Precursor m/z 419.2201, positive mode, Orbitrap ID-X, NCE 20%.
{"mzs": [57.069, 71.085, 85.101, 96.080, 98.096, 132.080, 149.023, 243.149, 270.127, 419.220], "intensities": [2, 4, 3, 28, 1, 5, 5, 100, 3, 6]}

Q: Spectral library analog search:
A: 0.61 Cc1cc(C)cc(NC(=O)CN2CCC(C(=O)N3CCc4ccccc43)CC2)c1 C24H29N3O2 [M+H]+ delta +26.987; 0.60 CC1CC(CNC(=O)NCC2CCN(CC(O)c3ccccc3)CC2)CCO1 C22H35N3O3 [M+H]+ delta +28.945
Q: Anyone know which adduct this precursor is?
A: [M+H]+
Q: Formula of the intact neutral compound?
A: C23H26N6O2
Q: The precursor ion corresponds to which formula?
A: C23H27N6O2+
Q: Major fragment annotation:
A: 243.149 C15H19N2O+; 132.080 C9H10N+; 71.085 C5H11+
Q: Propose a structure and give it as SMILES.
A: Cn1cc(-c2cnc(OC3CCN(CC(=O)N4CCc5ccccc54)CC3)nc2)cn1
